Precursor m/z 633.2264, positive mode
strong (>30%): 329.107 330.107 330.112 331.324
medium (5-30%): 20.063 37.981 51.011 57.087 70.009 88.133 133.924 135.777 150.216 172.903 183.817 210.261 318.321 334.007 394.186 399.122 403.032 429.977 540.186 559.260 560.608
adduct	[2M+Na]+
formula	C15H19N3O2S
smiles	Cc1cc(C)c2c(c1)CN(S(=O)(=O)c1ccnn1C)CC2
instrument	Bruker timsTOF Pro 2
collision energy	20/40/60 eV combined
ccs	229.3
